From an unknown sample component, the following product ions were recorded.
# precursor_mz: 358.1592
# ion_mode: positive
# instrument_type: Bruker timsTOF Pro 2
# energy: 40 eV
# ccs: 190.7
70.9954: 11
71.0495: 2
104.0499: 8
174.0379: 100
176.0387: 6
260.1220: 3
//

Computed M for [M+H]+: 358.1592 - 1.0073 = 357.1519
Formula: C19H23N3O2S, +2.3 ppm, RDBE 10 (one of 66 candidates at 10 ppm).
Main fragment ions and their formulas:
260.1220 C14H18N3S+, loss of C5H6O2
174.0379 C10H8NS+, loss of C9H16N2O2
104.0499 C7H6N+, loss of C12H18N2O2S
Confirmed: O=C(C1CCCO1)N1CCN(Cc2csc(-c3ccccc3)n2)CC1 (C19H23N3O2S).
A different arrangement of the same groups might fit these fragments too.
